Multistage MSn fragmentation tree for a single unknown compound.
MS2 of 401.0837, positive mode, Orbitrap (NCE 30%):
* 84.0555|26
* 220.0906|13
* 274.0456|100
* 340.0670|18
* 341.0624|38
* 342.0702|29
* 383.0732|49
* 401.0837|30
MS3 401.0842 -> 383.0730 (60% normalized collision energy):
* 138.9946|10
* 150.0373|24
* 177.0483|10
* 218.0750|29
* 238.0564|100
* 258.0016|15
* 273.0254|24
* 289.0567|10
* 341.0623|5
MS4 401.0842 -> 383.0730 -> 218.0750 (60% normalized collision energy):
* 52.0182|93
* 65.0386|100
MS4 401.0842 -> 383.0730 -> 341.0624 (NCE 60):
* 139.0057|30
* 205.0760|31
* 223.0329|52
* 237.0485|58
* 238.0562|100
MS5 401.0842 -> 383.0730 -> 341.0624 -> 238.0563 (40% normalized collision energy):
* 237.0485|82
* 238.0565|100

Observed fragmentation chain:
C19H18ClN4O2S+ -(H2O)-> C19H16ClN4OS+ -(C8H4ClNO)-> C11H12N3S+
C19H18ClN4O2S+ -(H2O)-> C19H16ClN4OS+ -(C2H2O)-> C17H14ClN4S+
{"adduct": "[M+H]+", "formula": "C19H17ClN4O2S", "smiles": "Cc1sc2c(c1C)C(c1ccc(Cl)cc1)=NC(CC(=O)O)c1nnc(C)n1-2"}
